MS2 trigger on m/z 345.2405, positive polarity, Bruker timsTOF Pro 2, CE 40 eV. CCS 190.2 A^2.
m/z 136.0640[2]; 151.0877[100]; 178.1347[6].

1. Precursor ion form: [M+H]+
2. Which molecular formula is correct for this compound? C18H28N6O
3. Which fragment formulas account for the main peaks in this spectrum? 178.1347 C10H16N3+, 151.0877 C8H11N2O+
4. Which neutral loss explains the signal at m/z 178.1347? C8H13N3O
5. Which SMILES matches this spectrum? CC(C)c1nc(C2CCCCN2C(=O)c2cc(C(C)C)n(C)n2)n[nH]1
